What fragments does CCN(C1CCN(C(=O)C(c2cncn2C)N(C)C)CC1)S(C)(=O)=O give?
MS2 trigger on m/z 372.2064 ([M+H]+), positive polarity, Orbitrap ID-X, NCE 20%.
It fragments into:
m=123.055;h=6 "C6H7N2O+"
m=162.058;h=10 "C6H12NO2S+"
m=204.113;h=57 "C11H14N3O+"
m=290.154;h=16 "C12H24N3O3S+"
m=299.154;h=6 "C13H23N4O2S+"
m=327.149;h=100 "C14H23N4O3S+"
m=372.206;h=44 "C16H30N5O3S+"
